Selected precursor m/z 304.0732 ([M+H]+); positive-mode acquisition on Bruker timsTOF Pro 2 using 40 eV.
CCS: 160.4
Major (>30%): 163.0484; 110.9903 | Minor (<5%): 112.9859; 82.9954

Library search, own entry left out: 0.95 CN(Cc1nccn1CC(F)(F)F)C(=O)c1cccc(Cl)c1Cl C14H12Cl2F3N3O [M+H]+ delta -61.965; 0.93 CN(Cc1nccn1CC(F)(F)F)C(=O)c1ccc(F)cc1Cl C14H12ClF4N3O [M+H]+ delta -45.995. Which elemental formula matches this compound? C12H12F3N3OS. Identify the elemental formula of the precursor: C12H13F3N3OS+. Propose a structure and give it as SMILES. CN(Cc1nccn1CC(F)(F)F)C(=O)c1cccs1.
